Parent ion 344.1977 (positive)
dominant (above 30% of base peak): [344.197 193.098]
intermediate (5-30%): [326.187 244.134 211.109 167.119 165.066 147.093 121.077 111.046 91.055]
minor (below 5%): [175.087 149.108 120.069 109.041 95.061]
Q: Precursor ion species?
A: [M+H]+
Q: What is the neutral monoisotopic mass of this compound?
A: 343.1896
Q: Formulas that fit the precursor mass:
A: C14H28F3N3OS (-0.3 ppm), C13H31Cl2N5O (-0.4 ppm), C19H25N3O3 (+2.4 ppm), C18H30ClNO3 (-2.9 ppm); 39 CHNOPSFCl formulas within 10 ppm
Q: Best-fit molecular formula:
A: C19H25N3O3
Q: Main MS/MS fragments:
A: 326.187 C19H24N3O2+; 193.098 C10H13N2O2+; 147.093 C9H11N2+; 111.046 C6H7O2+; 91.055 C7H7+
Q: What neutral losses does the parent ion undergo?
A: H2O (water) to 326.187
Q: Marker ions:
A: 91.055 = benzyl/tropylium
Q: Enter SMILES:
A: Cn1ccnc1C1OCCCC1C(=O)N(CCO)Cc1ccccc1
Q: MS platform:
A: Bruker timsTOF Pro 2
Q: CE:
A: stepped 20/40/60 eV
Q: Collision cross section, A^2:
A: 176.8
